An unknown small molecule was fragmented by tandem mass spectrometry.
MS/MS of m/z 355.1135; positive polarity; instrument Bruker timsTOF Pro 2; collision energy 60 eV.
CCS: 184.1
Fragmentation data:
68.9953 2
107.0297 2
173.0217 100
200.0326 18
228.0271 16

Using [M+H]+, the arithmetic 355.1135 - 1.0073 gives 354.1062 Da for M.
Of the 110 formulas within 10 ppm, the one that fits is C14H13F3N6O2 (+2.9 ppm, RDBE 10).
MS2 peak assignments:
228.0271 C10H5F3NO2+, loss of C4H9N5
200.0326 C9H5F3NO+, loss of C5H9N5O
Structural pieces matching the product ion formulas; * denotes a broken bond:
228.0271 *C(=O)c1cc2ccc(OC(F)(F)F)cc2[nH]1
200.0326 *c1cc2ccc(OC(F)(F)F)cc2[nH]1
Best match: N-[1-(1-methyl-1H-1,2,3,4-tetrazol-5-yl)ethyl]-6-(trifluoromethoxy)-1H-indole-2-carboxamide (C14H13F3N6O2), SMILES CC(NC(=O)c1cc2ccc(OC(F)(F)F)cc2[nH]1)c1nnnn1C
